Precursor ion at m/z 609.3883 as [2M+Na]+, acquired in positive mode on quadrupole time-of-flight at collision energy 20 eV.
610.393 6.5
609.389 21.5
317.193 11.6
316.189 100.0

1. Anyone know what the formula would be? C17H27NO3
2. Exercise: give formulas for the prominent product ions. 316.189 C17H27NNaO3+
